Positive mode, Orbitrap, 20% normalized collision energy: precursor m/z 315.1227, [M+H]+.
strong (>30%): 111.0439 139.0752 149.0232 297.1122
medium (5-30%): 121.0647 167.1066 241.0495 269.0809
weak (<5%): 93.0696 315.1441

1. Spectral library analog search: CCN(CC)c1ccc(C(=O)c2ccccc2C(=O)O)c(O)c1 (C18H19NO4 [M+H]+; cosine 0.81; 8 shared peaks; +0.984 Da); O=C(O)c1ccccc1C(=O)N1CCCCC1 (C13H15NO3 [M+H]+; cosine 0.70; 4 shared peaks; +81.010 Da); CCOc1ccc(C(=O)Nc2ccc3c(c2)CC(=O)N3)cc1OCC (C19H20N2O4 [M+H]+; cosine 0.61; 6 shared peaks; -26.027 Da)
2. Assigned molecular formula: C18H18O5
3. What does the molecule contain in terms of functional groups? carboxylic acid, ketone, benzene ring
4. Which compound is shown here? 2-(3,4-diethoxybenzoyl)benzoic Acid
5. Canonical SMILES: CCOc1cc(C(=O)c2ccccc2C(=O)O)ccc1OCC
